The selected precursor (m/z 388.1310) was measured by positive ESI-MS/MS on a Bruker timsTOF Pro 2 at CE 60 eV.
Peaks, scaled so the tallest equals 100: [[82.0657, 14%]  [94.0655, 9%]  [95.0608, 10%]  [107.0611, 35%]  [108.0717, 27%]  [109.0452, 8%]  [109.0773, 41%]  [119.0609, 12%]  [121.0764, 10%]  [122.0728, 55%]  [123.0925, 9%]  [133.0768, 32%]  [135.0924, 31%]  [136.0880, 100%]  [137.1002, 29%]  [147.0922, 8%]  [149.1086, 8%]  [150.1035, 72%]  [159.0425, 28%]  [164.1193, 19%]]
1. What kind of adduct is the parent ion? [M+H]+
2. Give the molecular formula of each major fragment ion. 159.0425 C8H6F3+; 121.0764 C7H9N2+; 119.0609 C7H7N2+; 95.0608 C5H7N2+; 82.0657 C5H8N+
3. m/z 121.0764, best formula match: C7H9N2+
4. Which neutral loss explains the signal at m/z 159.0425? C9H15N3O2S
5. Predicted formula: C17H20F3N3O2S
6. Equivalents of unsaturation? 8
7. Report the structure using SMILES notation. CN(C1CCCc2c1cnn2C)S(=O)(=O)Cc1ccccc1C(F)(F)F
